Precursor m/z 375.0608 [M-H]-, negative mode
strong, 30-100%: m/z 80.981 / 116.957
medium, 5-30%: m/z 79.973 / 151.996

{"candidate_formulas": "C15H21ClN2O3S2 (-0.4 ppm), C13H12N8O4S (-5.7 ppm), C12H20Cl2F2N4OS (-5.9 ppm), C18H15Cl2FN4 (+6.1 ppm); 178 CHNOPSFCl formulas within 10 ppm", "formula": "C15H21ClN2O3S2", "fragments": "116.957 C4H2ClS-; 80.981 C4HS-; 79.973 C4S-", "smiles": "CN(CC(=O)NCCC1=CCCCC1)S(=O)(=O)c1ccc(Cl)s1", "name": "N-[2-(cyclohex-1-en-1-yl)ethyl]-2-(N-methyl-5-chlorothiophene-2-sulfonamido)acetamide", "instrument": "Bruker timsTOF Pro 2", "collision_energy": "60 eV", "ccs": "185.9"}
